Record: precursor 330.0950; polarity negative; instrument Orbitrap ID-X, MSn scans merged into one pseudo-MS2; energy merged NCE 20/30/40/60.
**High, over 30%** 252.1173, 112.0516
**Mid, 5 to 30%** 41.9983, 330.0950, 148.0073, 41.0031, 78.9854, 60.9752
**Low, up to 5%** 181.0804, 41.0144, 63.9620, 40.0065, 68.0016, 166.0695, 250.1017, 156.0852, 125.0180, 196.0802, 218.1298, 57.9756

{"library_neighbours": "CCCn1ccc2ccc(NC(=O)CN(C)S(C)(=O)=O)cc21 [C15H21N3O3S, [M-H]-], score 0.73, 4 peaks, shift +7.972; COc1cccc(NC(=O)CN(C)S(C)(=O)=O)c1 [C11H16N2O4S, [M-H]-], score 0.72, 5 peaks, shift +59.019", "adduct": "[M-H]-", "candidate_formulas": "C13H21N3O3S2 (-0.5 ppm), C11H15F2N7OS (-1.2 ppm), C13H15F6NO2 (+4.8 ppm); 33 CHNOPSFCl formulas within 5 ppm", "formula": "C13H21N3O3S2", "diagnostic_ions": "41.9983 = cyanate", "smiles": "CCC1CCc2nc(NC(=O)CN(C)S(C)(=O)=O)sc2C1"}
